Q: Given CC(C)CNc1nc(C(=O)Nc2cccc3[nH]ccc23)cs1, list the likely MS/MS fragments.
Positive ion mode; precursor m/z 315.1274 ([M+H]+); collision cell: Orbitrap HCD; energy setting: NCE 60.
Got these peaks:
30-100% at m/z 57.070 [C4H9+] / 201.069.
5-30% at m/z 71.990 / 99.001 [C3H3N2S+] / 122.084.
0-5% at m/z 44.979 / 55.054 [C4H7+] / 72.080 [C4H10N+] / 134.060 / 144.055 / 155.063 [C7H11N2S+].
